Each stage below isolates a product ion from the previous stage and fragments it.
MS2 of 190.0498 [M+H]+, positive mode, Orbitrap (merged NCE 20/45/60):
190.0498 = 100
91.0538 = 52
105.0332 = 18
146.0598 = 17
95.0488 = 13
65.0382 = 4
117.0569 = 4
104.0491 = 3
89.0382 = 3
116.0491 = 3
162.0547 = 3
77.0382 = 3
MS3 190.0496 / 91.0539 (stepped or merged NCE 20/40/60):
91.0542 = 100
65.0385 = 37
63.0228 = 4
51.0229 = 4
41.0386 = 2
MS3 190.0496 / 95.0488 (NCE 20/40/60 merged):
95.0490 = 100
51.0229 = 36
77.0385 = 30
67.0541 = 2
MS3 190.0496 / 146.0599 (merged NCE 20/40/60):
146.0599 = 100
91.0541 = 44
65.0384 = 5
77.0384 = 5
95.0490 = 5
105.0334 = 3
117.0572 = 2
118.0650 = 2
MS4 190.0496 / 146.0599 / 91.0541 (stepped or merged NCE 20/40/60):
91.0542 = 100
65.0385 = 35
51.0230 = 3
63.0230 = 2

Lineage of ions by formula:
C10H8NO3+, minus CO2 gives C9H8NO+, minus C2HNO gives C7H7+
- Best-fit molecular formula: C10H7NO3
- Deduced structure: O=C(O)c1cnc(-c2ccccc2)o1
